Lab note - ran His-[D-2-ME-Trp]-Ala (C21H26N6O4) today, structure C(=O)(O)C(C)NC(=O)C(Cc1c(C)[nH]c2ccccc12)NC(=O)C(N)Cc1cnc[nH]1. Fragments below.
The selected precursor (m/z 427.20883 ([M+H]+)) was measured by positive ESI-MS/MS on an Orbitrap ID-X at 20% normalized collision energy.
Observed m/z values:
110.07115[84] C5H8N3+ | 173.10742[14] C11H13N2+ | 195.08756[19] C8H11N4O2+ | 273.12360[100] C15H17N2O3+ | 290.14996[60] C15H20N3O3+ | 310.16626[51] C17H20N5O+ | 338.16083[38] C18H20N5O2+ | 427.20828[38] C21H27N6O4+
